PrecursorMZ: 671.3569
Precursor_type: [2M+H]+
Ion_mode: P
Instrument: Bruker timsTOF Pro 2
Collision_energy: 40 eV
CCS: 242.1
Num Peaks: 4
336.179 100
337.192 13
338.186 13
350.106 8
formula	C19H21N5O
fragments	336.179 C19H22N5O+
